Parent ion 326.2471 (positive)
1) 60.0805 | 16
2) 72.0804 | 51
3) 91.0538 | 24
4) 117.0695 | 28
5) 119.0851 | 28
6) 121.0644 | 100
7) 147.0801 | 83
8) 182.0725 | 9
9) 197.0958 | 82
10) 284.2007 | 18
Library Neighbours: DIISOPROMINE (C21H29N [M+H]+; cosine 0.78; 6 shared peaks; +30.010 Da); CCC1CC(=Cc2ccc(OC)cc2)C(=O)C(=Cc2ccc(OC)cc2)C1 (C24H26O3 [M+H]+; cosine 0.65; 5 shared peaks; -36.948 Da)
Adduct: [M+H]+
Formula: C22H31NO
Diagnostic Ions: 91.0538 = benzyl/tropylium
Class: Benzene and substituted derivatives / Diphenylmethanes
Smiles: c1cccc(C(CCN(C(C)C)C(C)C)c2cc(C)ccc2O)c1
Name: tolterodine
Instrument: Orbitrap ID-X
Collision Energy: NCE 45
